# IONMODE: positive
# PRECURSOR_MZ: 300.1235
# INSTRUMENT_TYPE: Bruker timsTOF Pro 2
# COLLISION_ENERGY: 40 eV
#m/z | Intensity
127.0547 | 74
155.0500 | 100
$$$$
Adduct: [M+H]+
Formula: C17H17NO4
Groups: carboxylic acid, amide, alcohol, benzene ring, piperidine
Smiles: O=C(c1ccc2ccccc2c1)N1CCC(O)(C(=O)O)CC1
